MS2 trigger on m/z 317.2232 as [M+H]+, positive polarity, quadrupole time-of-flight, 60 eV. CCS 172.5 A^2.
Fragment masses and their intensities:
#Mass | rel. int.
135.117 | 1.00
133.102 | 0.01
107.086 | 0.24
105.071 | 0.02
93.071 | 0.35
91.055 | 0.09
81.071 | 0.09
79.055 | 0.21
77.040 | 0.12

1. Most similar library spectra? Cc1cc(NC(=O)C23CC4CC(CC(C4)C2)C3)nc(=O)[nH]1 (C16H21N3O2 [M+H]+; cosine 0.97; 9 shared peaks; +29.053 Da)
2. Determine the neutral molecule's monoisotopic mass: 316.2151
3. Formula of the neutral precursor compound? C19H28N2O2
4. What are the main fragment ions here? 135.117 C10H15+; 107.086 C8H11+; 93.071 C7H9+; 81.071 C6H9+; 79.055 C6H7+; 77.040 C6H5+
5. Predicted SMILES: CC1OCCC1C(=O)N(CCC#N)C12CC3CC(CC(C3)C1)C2
6. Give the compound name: N-(adamantan-1-yl)-N-(2-cyanoethyl)-2-methyloxolane-3-carboxamide
